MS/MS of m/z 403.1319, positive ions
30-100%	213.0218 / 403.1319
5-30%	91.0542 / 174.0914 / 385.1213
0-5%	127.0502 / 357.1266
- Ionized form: [M+H]+
- Elemental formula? C20H22N2O5S
- Annotate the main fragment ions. 385.1213 C20H21N2O4S+; 213.0218 C9H9O4S+; 174.0914 C11H12NO+; 91.0542 C7H7+
- What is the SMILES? COc1ccc(S(C)(=O)=O)cc1C(=O)NC1CCN(Cc2ccccc2)C1=O
- Instrument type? Orbitrap ID-X
- Energy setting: NCE 20
